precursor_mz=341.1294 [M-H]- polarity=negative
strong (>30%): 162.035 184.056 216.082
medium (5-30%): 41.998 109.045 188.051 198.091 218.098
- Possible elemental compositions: C15H23F4O2P (-1.5 ppm), C9H17F3N8O3 (-2.6 ppm), C17H21F3N2S (-3.2 ppm), C19H19FN2O3 (-3.8 ppm), C9H23ClN8O2S (+4.0 ppm); 34 CHNOPSFCl formulas within 5 ppm
- What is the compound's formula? C19H19FN2O3
- Interpreted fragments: 198.091 C13H12NO-; 109.045 C7H6F-; 41.998 CNO-
- Please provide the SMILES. n1c(C(=O)O)cccc1C(=O)N1CCCCC1Cc1ccc(F)cc1
- MS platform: Orbitrap ID-X
- Energy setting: 60% (normalized)
